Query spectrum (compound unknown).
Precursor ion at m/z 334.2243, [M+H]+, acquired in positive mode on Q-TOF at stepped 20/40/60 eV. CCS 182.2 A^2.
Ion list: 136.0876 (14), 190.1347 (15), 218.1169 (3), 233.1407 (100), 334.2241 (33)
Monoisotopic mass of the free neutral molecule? 333.2165
What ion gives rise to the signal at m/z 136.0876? C7H10N3+
Name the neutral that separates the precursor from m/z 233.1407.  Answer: C5H11NO
MolecularFormula: C17H27N5O2
Annotation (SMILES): CCc1cc(N2CCC(NC(=O)N3CCCC3CO)CC2)ncn1
Compound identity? N-[1-(6-ethylpyrimidin-4-yl)piperidin-4-yl]-2-(hydroxymethyl)pyrrolidine-1-carboxamide
